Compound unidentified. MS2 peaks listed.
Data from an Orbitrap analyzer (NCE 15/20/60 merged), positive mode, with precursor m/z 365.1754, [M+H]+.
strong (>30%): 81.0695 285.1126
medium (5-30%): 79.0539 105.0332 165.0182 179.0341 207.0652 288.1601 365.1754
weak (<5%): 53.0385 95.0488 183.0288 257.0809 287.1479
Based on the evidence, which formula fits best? C23H24O4. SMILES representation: CC12CCC3C1C(c1c(cc(O)c(C(=O)c4ccccc4)c1O)O2)C3(C)C. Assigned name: Clusiacyclol A.
